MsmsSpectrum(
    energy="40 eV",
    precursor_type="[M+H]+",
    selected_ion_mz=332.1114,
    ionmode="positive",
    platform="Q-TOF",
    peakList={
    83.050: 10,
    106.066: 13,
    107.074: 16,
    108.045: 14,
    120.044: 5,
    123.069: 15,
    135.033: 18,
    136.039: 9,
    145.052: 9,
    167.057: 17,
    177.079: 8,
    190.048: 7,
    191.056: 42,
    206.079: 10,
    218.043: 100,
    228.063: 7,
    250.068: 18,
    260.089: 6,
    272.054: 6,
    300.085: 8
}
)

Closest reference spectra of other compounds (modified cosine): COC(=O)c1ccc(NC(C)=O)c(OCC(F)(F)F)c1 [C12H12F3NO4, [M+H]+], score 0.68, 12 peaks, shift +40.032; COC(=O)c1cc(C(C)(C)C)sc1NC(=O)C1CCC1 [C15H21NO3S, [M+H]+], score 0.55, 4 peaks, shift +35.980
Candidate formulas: C11H22ClNO8 (+2.2 ppm), C15H16F3NO4 (+3.0 ppm), C9H17F3N5O3P (+6.1 ppm), C16H17F4NS (+7.1 ppm); 63 CHNOPSFCl formulas within 10 ppm
What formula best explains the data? C15H16F3NO4
Fragment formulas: 250.068 C10H11F3NO3+, 218.043 C9H7F3NO2+, 191.056 C8H8F3NO+, 167.057 C8H9NO3+, 83.050 C5H7O+
functional_groups: ester, amide, methoxy, benzene ring, trifluoromethyl
Inferred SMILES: COC(=O)c1ccc(NC(=O)C2CCC2)c(OCC(F)(F)F)c1
Proper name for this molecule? methyl 4-cyclobutaneamido-3-(2,2,2-trifluoroethoxy)benzoate
